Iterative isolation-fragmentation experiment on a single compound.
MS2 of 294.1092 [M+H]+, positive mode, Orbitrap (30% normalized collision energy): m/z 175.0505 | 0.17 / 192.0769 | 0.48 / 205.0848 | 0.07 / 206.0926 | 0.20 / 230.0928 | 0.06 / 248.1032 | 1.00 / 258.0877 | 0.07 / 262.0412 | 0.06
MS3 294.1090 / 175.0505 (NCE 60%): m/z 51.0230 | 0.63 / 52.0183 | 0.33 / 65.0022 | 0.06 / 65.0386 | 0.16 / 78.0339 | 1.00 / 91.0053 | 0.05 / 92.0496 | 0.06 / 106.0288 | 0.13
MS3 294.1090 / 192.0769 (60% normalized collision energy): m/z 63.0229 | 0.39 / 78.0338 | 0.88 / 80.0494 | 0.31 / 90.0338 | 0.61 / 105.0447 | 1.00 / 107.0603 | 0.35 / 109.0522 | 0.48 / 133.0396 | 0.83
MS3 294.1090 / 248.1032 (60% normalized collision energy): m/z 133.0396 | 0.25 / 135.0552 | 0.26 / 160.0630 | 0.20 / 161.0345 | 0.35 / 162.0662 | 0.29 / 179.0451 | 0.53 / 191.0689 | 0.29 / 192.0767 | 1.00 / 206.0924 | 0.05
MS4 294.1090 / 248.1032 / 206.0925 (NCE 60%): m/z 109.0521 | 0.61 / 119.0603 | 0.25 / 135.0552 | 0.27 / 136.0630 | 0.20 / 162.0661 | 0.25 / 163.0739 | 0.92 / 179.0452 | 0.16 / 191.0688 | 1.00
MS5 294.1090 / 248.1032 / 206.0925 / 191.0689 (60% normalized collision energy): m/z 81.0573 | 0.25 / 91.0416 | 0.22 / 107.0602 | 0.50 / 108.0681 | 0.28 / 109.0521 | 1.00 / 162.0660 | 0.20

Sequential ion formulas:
C13H16N3O5+, minus C4H9NO3 gives C9H7N2O2+
C13H16N3O5+, minus C4H6O3 gives C9H10N3O2+
C13H16N3O5+, minus CH2O2 gives C12H14N3O3+, minus C2H2O gives C10H12N3O2+, minus CH3 gives C9H9N3O2+
- Which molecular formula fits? C13H15N3O5
- Translate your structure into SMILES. Cc1cc(C(=O)NCC(C)(O)C(=O)O)c2c(C)noc2n1
